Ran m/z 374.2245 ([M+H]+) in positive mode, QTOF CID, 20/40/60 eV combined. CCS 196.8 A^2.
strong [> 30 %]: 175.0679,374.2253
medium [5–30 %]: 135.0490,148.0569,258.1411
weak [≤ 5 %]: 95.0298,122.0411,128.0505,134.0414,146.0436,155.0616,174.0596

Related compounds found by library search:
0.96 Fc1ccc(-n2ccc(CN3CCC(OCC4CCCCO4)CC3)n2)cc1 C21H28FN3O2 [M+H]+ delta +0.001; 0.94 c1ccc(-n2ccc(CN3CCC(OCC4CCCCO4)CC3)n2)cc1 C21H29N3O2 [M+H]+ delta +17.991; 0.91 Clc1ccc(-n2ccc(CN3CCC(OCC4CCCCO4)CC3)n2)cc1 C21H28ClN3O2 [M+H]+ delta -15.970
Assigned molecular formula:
C21H28FN3O2
Contained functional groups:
tertiary amine, benzene ring, piperidine, pyrazole, aryl fluoride
Record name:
1-{[1-(2-fluorophenyl)-1H-pyrazol-3-yl]methyl}-4-[(oxan-2-yl)methoxy]piperidine
Connectivity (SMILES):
Fc1ccccc1-n1ccc(CN2CCC(OCC3CCCCO3)CC2)n1
